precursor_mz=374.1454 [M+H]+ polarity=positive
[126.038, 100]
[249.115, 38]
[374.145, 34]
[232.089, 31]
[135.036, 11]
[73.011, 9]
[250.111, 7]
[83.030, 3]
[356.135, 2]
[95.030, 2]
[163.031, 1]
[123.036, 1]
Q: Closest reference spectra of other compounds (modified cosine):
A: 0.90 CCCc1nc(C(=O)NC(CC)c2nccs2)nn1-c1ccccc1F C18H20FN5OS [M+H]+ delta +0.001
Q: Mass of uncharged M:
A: 373.1373
Q: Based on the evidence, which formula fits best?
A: C18H20FN5OS
Q: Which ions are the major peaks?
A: 249.115 C12H14FN4O+; 232.089 C12H11FN3O+
Q: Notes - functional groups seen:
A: amide, benzene ring, thiazole, aryl fluoride
Q: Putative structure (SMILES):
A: CCCc1nc(C(=O)NCCc2ncc(C)s2)nn1-c1ccccc1F
Q: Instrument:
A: Bruker timsTOF Pro 2
Q: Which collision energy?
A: 20/40/60 eV combined
Q: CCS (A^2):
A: 196.1
